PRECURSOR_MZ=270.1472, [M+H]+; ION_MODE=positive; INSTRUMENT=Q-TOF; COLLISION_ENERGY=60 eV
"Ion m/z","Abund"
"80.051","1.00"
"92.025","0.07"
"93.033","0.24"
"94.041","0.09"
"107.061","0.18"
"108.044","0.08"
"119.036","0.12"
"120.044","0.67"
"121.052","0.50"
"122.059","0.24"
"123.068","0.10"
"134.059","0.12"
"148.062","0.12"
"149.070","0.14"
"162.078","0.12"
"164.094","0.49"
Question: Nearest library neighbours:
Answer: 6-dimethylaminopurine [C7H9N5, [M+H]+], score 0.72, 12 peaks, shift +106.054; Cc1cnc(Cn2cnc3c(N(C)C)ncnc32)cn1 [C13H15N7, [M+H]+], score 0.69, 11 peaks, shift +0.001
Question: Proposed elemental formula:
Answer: C13H15N7
Question: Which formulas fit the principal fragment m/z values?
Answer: 164.094 C7H10N5+; 149.070 C6H7N5+; 148.062 C6H6N5+; 134.059 C6H6N4+; 121.052 C5H5N4+; 120.044 C5H4N4+; 119.036 C5H3N4+; 107.061 C6H7N2+
Question: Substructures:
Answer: imidazole, pyrimidine
Question: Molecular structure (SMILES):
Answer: Cc1ncc(Cn2cnc3c(N(C)C)ncnc32)cn1
